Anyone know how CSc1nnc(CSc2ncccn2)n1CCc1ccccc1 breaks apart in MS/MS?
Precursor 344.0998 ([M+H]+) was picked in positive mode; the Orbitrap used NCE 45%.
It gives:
79.054 36 C6H7+
105.069 999 C8H9+
117.070 50
128.027 40 C4H6N3S+
144.081 37
217.067 54 C11H11N3S+
232.090 356 C12H14N3S+
